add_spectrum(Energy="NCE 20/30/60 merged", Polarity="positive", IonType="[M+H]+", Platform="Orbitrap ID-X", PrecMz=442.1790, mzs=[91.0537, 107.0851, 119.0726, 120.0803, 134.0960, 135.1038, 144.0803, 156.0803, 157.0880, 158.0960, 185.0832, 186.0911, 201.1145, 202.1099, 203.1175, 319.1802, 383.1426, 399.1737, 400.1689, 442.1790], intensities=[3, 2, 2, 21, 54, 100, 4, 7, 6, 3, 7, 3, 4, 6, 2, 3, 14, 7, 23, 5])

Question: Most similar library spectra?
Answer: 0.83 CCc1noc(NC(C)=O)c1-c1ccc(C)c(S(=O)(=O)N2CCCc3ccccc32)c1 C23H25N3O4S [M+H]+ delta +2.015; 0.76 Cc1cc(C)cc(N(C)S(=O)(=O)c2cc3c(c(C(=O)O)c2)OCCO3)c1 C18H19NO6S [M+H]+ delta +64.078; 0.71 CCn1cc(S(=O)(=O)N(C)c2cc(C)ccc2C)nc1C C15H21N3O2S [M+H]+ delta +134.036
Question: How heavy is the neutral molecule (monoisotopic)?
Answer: 441.1722
Question: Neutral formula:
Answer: C23H27N3O4S
Question: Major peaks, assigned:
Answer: 400.1689 C21H26N3O3S+, 135.1038 C9H13N+, 134.0960 C9H12N+
Question: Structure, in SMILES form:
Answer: CCc1noc(NC(C)=O)c1-c1ccc(C)c(S(=O)(=O)Nc2c(C)cc(C)cc2C)c1
Question: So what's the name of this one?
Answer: N-(3-ETHYL-4-{4-METHYL-3-[(2,4,6-TRIMETHYLPHENYL)SULFAMOYL]PHENYL}-1,2-OXAZOL-5-YL)ACETAMIDE
